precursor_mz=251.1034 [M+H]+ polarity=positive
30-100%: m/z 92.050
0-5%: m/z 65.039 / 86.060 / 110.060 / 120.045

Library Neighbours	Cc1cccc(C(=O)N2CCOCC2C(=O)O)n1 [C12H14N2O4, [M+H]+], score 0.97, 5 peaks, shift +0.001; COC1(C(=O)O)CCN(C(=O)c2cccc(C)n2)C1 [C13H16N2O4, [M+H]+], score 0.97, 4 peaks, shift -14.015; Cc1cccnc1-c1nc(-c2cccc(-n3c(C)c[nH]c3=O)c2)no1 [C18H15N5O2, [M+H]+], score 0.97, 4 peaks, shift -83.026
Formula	C12H14N2O4
Precursor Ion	C12H15N2O4+
Smiles	Cc1cccnc1C(=O)N1CCOC(C(=O)O)C1
Instrument	Bruker timsTOF Pro 2
Collision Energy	40 eV
Ccs	150.4
